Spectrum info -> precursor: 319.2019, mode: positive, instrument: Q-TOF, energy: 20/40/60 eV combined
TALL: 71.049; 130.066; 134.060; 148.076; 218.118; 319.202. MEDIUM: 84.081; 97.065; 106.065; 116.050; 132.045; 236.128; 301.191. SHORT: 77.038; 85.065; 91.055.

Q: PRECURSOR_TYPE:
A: [M+H]+
Q: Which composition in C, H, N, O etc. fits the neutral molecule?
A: C18H26N2O3
Q: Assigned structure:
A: O=C(c1ccccc1NCCC1CCCO1)N1CCCC1CO
Q: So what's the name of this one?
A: [1-(2-{[2-(oxolan-2-yl)ethyl]amino}benzoyl)pyrrolidin-2-yl]methanol
